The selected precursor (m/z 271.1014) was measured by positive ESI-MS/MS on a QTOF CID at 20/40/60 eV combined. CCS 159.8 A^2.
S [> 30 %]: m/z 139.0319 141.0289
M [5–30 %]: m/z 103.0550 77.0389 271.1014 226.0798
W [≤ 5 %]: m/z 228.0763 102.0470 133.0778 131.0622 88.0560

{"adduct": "[M+H]+", "neutral_mass": "270.0935", "neutral_losses": "CH3NO (formamide (or NH3 + CO)) to 226.0798", "formula": "C13H16ClFN2O", "groups": "amide; tertiary amine; benzene ring; pyrrolidine; aryl chloride", "smiles": "Cc1ccc(CN2CC(F)CC2C(N)=O)cc1Cl", "name": "(2S,4R)-1-[(3-chloro-4-methylphenyl)methyl]-4-fluoropyrrolidine-2-carboxamide"}
